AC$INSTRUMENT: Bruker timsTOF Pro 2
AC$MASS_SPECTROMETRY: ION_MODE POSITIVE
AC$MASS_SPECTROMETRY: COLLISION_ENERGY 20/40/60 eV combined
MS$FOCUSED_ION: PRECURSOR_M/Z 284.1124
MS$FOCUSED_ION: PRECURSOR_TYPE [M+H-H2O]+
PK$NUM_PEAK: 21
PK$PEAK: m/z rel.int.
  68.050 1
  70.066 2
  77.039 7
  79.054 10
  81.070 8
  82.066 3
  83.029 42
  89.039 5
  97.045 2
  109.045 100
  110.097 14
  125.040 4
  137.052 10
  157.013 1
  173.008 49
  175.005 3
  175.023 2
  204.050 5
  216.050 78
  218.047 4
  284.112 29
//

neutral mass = 301.1148
fragments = 216.050 C9H11FNO2S+; 173.008 C7H6FO2S+; 109.045 C7H6F+
formula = C14H20FNO3S
rdbe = 5
smiles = Cc1ccc(F)c(S(=O)(=O)N(C)CC2(O)CCCC2)c1
name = 2-fluoro-N-[(1-hydroxycyclopentyl)methyl]-N,5-dimethylbenzene-1-sulfonamide
